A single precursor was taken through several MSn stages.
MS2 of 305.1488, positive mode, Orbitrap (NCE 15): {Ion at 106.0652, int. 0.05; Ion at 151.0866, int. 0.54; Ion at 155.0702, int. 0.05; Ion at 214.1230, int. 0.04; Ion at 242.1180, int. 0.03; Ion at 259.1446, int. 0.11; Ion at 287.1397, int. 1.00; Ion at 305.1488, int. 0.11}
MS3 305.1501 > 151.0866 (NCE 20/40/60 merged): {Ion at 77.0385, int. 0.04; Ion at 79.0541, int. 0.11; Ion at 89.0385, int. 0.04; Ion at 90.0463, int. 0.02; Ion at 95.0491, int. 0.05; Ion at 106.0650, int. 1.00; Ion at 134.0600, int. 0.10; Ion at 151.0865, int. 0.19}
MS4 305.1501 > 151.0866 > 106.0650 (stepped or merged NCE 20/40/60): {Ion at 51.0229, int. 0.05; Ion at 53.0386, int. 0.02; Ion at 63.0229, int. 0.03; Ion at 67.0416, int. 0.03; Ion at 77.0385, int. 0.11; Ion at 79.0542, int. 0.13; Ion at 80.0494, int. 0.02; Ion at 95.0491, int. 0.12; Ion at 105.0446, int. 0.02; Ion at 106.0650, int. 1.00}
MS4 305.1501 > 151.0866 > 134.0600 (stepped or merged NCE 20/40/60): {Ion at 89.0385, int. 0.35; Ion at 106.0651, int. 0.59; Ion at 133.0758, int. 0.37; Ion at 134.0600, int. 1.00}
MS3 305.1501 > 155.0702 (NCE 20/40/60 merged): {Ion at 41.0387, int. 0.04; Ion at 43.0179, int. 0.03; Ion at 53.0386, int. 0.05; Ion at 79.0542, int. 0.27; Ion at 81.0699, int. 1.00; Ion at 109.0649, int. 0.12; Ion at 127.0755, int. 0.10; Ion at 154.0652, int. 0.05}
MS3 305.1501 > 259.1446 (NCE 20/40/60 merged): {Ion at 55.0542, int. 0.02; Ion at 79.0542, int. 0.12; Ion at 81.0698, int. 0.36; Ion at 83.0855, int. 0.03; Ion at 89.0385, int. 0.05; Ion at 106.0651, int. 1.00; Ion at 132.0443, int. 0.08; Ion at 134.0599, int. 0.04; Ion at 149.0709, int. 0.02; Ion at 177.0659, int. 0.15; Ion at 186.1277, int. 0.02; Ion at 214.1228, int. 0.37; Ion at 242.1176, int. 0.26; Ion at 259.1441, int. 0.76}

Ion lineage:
C16H21N2O4+ -(C8H10O3)-> C8H11N2O+ -(CH3NO)-> C7H8N+
C16H21N2O4+ -(C8H10O3)-> C8H11N2O+ -(H3N)-> C8H8NO+
C16H21N2O4+ -(C8H10N2O)-> C8H11O3+
C16H21N2O4+ -(CH2O2)-> C15H19N2O2+
Adduct	[M+H]+
Formula	C16H20N2O4
Smiles	NC(=O)Cc1ccc(NC(=O)C2CCCC(C(=O)O)C2)cc1
